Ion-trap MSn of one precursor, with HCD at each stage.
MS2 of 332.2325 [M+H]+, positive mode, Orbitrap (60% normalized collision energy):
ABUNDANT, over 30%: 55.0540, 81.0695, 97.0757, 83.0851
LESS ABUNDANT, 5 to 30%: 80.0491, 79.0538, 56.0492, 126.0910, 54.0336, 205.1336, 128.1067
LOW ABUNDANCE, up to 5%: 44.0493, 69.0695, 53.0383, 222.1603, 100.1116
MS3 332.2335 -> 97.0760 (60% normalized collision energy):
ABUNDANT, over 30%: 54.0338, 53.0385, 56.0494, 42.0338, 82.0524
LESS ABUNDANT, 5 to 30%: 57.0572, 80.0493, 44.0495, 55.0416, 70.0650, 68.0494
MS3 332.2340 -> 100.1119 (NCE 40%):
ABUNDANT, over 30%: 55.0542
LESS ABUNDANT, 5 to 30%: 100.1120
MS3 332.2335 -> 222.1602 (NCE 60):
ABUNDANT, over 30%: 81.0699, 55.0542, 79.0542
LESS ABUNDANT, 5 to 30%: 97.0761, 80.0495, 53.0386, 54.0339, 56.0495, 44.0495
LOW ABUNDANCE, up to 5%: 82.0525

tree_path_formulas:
C19H30N3O2+ -(C14H21NO2)-> C5H9N2+
C19H30N3O2+ -(C13H16N2O2)-> C6H14N+
C19H30N3O2+ -(C7H10O)-> C12H20N3O+
Top-ranked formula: C19H29N3O2. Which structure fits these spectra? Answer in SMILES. O=C(CC1CCCC1)NC1CCC(c2nc(CC3CC3)no2)CC1.
